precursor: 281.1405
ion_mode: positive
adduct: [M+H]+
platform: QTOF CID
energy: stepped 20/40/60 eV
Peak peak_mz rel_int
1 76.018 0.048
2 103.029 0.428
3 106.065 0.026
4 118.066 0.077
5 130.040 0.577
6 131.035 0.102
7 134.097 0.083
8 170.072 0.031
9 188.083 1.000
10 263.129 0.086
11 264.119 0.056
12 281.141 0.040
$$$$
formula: C16H16N4O
smiles: CC(CNc1ccccc1)NC(=O)c1ccc(C#N)cn1
